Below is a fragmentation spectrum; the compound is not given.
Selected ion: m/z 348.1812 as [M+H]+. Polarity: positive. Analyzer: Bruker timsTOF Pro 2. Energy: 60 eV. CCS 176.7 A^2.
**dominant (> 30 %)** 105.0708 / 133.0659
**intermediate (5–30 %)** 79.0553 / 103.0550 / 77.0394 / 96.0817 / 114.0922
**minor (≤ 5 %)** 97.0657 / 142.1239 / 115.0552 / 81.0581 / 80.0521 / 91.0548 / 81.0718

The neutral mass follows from [M+H]+ as 348.1812 - 1.0073 = 347.1739 Da.
Taking C19H25NO5 from the 39 candidates at 10 ppm (+1.9 ppm error, RDBE 8).
Observed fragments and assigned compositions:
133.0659 C9H9O+, loss of C10H17NO4
114.0922 C6H12NO+, loss of C13H14O4
105.0708 C8H9+, loss of C11H17NO5
103.0550 C8H7+, loss of C11H19NO5
97.0657 C6H9O+, loss of C13H17NO4
96.0817 C6H10N+, loss of C13H16O5
79.0553 C6H7+, loss of C13H19NO5
77.0394 C6H5+, loss of C13H21NO5; phenyl
Output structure CCOC1CC(NC(=O)C2CCOc3ccccc32)(C(=O)O)C1(C)C, formula C19H25NO5.
